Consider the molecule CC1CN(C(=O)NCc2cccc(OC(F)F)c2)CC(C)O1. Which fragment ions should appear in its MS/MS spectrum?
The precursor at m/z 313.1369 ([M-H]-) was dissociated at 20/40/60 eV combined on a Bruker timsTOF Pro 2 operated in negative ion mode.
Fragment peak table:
Peak m/z	int
116.0505	8
144.0474	20
144.0526	9
198.0357	100
198.0399	32
267.1151	17
267.1194	19
313.1315	8
Ion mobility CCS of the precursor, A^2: 175.6
